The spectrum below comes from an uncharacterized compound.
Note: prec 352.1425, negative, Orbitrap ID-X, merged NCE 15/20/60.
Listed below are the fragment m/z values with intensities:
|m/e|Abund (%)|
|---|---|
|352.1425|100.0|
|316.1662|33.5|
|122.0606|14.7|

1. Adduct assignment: [M+Cl]-
2. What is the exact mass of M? 317.1739
3. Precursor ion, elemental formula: C17H23ClN3O3-
4. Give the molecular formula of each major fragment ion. 316.1662 C17H22N3O3-; 122.0606 C7H8NO-
5. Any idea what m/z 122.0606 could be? C7H8NO-
6. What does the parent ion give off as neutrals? ClH (hydrogen chloride) to 316.1662
7. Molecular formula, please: C17H23N3O3
8. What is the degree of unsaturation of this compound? 8
9. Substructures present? amide, phenol, urea, benzene ring, piperidine
10. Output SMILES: C1CC(NC(=O)NCc2cccc(O)c2)CCN1C(=O)C1CC1
